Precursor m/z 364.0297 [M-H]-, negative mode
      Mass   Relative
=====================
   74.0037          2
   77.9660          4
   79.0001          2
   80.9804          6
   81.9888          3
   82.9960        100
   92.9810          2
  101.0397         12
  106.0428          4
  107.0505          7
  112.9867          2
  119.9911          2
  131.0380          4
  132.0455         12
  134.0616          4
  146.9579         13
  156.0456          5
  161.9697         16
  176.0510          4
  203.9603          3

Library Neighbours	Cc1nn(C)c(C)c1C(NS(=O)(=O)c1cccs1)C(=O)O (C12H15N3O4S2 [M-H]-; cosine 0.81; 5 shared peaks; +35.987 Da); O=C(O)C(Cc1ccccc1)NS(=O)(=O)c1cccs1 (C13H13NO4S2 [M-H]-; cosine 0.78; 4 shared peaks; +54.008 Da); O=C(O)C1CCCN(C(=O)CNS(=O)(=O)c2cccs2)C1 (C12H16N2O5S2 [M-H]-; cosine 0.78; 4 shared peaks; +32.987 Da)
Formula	C14H14F3NO3S2
Rdbe	7
Smiles	Cc1ccc(CNS(=O)(=O)c2ccsc2)c(OCC(F)(F)F)c1
Name	N-{[4-methyl-2-(2,2,2-trifluoroethoxy)phenyl]methyl}thiophene-3-sulfonamide
Instrument	Bruker timsTOF Pro 2
Collision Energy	60 eV
Ccs	174.5
